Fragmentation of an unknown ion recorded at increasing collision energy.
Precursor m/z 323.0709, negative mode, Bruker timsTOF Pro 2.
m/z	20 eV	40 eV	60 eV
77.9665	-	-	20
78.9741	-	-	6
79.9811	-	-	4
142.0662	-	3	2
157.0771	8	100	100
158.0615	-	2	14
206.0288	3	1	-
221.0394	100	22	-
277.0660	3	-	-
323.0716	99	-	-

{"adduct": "[M-H]-", "fragments": "221.0394 C10H9N2O2S-; 77.9665 NO2S-", "formula": "C14H16N2O5S", "smiles": "Cc1cnc2c(S(=O)(=O)NCC(C)(O)C(=O)O)cccc2c1"}
